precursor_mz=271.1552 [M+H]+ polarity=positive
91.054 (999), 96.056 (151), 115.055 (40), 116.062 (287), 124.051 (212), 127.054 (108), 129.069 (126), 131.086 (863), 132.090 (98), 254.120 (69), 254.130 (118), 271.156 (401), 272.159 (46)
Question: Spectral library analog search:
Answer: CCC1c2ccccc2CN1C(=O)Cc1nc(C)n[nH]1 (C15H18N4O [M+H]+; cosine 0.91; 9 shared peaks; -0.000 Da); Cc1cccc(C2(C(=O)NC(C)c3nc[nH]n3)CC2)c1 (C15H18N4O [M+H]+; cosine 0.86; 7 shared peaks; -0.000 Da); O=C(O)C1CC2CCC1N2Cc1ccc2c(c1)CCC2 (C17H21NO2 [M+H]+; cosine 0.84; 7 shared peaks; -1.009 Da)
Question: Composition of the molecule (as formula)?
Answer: C15H18N4O
Question: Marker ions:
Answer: 91.054 = benzyl/tropylium
Question: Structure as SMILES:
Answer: c1ccc(C(NC(=O)CCc2nnc[nH]2)C2CC2)cc1
Question: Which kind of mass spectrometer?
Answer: Bruker timsTOF Pro 2
Question: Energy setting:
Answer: stepped 20/40/60 eV
Question: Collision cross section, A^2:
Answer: 159.3
